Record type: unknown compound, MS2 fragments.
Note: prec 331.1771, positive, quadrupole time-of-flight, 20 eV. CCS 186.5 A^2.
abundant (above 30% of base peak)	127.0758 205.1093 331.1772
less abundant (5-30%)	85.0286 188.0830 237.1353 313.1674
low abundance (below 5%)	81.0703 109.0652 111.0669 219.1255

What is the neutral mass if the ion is [M+H]+? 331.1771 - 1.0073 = 330.1698 Da.
10 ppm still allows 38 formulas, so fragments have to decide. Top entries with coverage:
C14H23FN4O4 -1.5 ppm, 100%
C17H22N4O3 +1.9 ppm, 100%
C15H27N2O4P -3.1 ppm, 100%
Tied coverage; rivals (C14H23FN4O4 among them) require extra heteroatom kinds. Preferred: C17H22N4O3, +1.9 ppm, RDBE 9.
Annotated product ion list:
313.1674 C17H21N4O2+, loss of water (H2O)
237.1353 C11H17N4O2+, loss of C6H6O
205.1093 C10H13N4O+, loss of C7H10O2
188.0830 C10H10N3O+, loss of C7H13NO2
127.0758 C7H11O2+, loss of C10H12N4O
85.0286 C4H5O2+, loss of C13H18N4O
Annotated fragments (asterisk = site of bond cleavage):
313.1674 *CCCC(*)CCC(=O)NCc1nc(COc2ccccc2)n[nH]1
237.1353 *Cc1n[nH]c(CNC(=O)CCC2CCCO2)n1
205.1093 *NCc1nc(COc2ccccc2)n[nH]1
188.0830 *Cc1nc(COc2ccccc2)n[nH]1
The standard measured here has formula C17H22N4O3 and structure O=C(CCC1CCCO1)NCc1nc(COc2ccccc2)n[nH]1.
